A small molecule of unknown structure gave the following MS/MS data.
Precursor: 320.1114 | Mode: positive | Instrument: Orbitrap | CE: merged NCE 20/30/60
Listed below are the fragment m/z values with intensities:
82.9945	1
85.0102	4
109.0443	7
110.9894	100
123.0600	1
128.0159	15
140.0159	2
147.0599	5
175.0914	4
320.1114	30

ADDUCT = [M+H]+
PRECURSOR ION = C17H19FNO2S+
FRAGMENTS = 128.0159 C5H6NOS+; 110.9894 C5H3OS+; 109.0443 C7H6F+
DIAGNOSTIC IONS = 109.0443 = fluorobenzyl
FORMULA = C17H18FNO2S
GROUPS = amide, benzene ring, thiophene, aryl fluoride
SMILES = O=C(NCC1(c2ccc(F)cc2)CCOCC1)c1ccsc1
